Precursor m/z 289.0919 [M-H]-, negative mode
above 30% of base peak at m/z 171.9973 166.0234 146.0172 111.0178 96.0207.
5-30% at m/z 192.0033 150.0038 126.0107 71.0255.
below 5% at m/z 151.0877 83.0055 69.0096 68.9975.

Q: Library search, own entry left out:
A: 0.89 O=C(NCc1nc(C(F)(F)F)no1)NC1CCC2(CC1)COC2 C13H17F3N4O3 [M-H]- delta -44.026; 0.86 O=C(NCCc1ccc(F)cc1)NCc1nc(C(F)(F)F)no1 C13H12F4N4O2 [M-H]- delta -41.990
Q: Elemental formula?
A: C11H13F3N4O2
Q: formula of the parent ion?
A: C11H12F3N4O2-
Q: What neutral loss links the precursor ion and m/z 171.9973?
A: C6H12FN
Q: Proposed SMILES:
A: CC1(NC(=O)NCc2nc(C(F)(F)F)no2)CC=CC1
Q: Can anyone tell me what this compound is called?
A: 3-(1-methylcyclopent-3-en-1-yl)-1-{[3-(trifluoromethyl)-1,2,4-oxadiazol-5-yl]methyl}urea
Q: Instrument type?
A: Bruker timsTOF Pro 2
Q: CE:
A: 40 eV
Q: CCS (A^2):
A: 159.1
